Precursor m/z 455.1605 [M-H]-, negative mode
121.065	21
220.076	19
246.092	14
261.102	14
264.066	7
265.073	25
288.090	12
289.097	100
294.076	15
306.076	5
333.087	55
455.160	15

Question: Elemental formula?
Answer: C27H24N2O5
Question: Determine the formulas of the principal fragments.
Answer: 333.087 C19H13N2O4-; 306.076 C18H12NO4-; 289.097 C18H13N2O2-; 261.102 C17H13N2O-; 246.092 C17H12NO-; 121.065 C8H9O-
Question: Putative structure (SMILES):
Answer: Cc1noc(-c2ccc(-c3ccc(CC(=O)O)cc3)cc2)c1NC(=O)OC(C)c1ccccc1
Question: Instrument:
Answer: Orbitrap ID-X
Question: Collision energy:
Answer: 20% (normalized)
